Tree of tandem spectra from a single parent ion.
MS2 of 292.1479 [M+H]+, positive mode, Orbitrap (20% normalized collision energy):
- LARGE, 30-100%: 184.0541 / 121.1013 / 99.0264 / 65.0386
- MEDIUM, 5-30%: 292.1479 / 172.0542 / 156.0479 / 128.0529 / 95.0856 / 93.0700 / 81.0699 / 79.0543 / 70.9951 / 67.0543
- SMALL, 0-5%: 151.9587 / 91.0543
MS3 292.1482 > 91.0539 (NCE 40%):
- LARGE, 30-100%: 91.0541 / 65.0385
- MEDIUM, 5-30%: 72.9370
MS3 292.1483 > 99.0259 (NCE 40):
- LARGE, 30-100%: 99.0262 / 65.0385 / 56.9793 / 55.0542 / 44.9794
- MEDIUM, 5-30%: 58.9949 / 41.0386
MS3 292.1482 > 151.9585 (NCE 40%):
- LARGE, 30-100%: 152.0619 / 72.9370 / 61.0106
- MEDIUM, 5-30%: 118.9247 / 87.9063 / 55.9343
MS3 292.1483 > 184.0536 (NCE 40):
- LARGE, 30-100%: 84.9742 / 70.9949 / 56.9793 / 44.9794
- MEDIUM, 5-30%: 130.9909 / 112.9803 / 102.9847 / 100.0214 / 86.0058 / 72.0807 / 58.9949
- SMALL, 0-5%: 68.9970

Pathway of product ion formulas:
C15H22N3OS+ -(C8H15N3OS)-> C7H7+
C15H22N3OS+ -(C8H12)-> C7H10N3OS+
Formula: C15H21N3OS
Smiles: O=C(c1csnn1)N(CCC1CC2CCC1C2)C1CC1
